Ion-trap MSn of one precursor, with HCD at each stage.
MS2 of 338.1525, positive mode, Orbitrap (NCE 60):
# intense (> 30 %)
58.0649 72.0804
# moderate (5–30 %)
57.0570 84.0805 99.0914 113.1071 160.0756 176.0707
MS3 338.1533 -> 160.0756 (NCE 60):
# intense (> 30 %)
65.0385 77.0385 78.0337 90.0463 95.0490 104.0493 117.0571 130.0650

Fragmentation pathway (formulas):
C16H24N3O3S+ -(C6H14N2O2S)-> C10H10NO+
- How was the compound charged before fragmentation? [M+H]+
- Composition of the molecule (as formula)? C16H23N3O3S
- Structure, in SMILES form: N1(CC)CCN(S(=O)(=O)c2ccc(N3CCCC3=O)cc2)CC1
